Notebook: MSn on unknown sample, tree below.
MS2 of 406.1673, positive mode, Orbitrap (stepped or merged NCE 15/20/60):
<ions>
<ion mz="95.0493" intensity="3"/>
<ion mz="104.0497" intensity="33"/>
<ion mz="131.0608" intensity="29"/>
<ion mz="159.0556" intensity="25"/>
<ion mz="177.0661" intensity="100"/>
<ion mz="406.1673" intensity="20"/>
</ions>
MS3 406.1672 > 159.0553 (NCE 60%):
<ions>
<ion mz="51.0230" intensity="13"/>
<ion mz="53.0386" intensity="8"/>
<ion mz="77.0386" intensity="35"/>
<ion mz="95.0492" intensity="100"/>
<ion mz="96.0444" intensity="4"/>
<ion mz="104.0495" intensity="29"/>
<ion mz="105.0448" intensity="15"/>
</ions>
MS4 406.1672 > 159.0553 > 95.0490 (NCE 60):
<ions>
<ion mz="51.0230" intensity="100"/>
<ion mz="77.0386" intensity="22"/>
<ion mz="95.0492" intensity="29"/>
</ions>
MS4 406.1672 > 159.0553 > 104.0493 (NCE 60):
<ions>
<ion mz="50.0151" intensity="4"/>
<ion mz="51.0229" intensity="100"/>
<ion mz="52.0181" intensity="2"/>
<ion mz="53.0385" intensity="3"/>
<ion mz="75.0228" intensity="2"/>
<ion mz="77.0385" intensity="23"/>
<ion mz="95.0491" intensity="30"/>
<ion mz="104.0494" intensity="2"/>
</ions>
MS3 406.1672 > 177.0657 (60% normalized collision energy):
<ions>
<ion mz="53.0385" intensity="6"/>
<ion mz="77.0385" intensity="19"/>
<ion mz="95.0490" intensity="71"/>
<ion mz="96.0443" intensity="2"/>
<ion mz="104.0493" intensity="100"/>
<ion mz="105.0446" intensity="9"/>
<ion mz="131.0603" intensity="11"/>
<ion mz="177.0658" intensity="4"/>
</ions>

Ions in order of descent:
C22H21FN5O2+ -(C13H14FN3O)-> C9H7N2O+ -(C3N2)-> C6H7O+
C22H21FN5O2+ -(C13H14FN3O)-> C9H7N2O+ -(C2HNO)-> C7H6N+
adduct: [M+H]+
formula: C22H20FN5O2
smiles: Cc1cc(C(=O)N2CCCC(c3nc(-c4cccc(F)c4)no3)C2)c2[nH]ncc2c1
